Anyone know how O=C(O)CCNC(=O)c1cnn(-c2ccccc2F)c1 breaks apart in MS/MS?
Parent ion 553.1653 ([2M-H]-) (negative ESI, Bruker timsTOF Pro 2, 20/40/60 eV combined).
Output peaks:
"mass/charge","abundance %","assignment"
"141.046","3","C9H5N2-"
"161.052","11","C9H6FN2-"
"177.047","6",""
"204.057","14","C10H7FN3O-"
"276.079","100","C13H11FN3O3-"
CCS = 212.2
